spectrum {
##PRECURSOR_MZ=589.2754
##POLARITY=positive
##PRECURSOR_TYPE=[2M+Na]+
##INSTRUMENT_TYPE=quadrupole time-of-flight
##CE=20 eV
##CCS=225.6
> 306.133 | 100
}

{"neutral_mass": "283.1433", "formula": "C15H17N5O"}
